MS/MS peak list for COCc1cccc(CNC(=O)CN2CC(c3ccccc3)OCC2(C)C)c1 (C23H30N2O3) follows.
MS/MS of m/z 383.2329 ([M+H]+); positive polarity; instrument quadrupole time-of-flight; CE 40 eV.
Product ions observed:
{279.1492 / 79 [C18H19N2O+]; 251.1545 / 45 [C17H19N2+]; 234.1281 / 456; 222.1280 / 106; 205.1014 / 201; 204.1386 / 184 [C13H18NO+]; 195.1170 / 46; 193.1011 / 108; 142.0653 / 142 [C10H8N+]; 135.0811 / 154 [C9H11O+]; 132.0812 / 450 [C9H10N+]; 130.0657 / 110 [C9H8N+]; 120.0809 / 104 [C8H10N+]; 117.0575 / 40 [C8H7N+]; 105.0702 / 999 [C8H9+]; 104.0619 / 55 [C8H8+]; 103.0547 / 46 [C8H7+]; 91.0542 / 51 [C7H7+]; 79.0540 / 44 [C6H7+]; 77.0385 / 32 [C6H5+]}
CCS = 197.2
